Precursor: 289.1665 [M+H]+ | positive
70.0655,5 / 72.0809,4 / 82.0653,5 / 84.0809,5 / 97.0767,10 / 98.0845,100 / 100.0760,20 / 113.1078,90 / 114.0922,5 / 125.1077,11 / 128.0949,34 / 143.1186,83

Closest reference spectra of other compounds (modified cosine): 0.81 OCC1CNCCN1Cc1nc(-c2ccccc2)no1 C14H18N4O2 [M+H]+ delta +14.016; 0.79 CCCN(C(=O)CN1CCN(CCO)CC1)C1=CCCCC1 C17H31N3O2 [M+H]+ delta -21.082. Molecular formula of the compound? C15H20N4O2. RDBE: 8. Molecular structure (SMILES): OCCC1CN(Cc2nc(-c3ccccc3)no2)CCN1. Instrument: Bruker timsTOF Pro 2. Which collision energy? 40 eV. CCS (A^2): 169.9.
